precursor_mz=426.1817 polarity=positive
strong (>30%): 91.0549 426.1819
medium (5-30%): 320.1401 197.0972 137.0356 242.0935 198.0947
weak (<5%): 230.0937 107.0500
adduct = [M+H]+
formula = C26H23N3O3
precursor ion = C26H24N3O3+
fragments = 320.1401 C19H18N3O2+; 242.0935 C13H12N3O2+; 197.0972 C14H13O+; 137.0356 C6H5N2O2+; 91.0549 C7H7+
groups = amide, benzene ring
smiles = Cn1nc(C(=O)N(Cc2ccc(OCc3ccccc3)cc2)c2ccccc2)ccc1=O
instrument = Bruker timsTOF Pro 2
collision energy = 20/40/60 eV combined
ccs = 196.6
